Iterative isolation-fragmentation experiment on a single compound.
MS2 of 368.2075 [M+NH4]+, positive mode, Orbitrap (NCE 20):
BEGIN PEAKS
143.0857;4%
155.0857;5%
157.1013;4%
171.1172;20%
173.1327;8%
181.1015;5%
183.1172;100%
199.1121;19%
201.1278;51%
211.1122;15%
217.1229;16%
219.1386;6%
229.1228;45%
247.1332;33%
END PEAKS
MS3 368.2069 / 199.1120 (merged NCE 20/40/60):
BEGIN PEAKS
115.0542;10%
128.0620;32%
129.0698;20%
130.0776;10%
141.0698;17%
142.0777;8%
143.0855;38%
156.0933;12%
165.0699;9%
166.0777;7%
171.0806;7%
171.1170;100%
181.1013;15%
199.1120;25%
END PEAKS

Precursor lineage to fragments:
C19H30NO6+, minus C5H15NO5 gives C14H15O+
1. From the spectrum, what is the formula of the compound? C19H26O6
2. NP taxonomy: Terpenoids; Sesquiterpenoids
3. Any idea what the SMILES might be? C=C(C)C(=O)OC1CC(CO)CCCC(CO)=CC2OC(=O)C(=C)C21
4. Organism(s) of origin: Sigesbeckia orientalis, Parkinsonia aculeata
